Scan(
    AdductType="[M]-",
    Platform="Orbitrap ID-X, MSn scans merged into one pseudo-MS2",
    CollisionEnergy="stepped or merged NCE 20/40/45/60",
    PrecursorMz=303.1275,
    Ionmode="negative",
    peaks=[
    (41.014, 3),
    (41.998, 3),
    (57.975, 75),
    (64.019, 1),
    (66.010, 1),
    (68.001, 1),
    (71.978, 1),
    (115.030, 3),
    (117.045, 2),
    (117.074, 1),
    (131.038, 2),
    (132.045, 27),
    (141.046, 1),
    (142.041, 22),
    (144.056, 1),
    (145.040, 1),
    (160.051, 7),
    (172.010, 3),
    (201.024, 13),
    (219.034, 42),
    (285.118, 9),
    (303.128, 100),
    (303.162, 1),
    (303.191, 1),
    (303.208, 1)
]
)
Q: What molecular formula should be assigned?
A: C17H18FNO3
Q: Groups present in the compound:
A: ester, benzene ring, aryl fluoride
Q: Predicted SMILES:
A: O=C(CC1CCCC1)OCc1cc(-c2ccc(F)cc2)on1
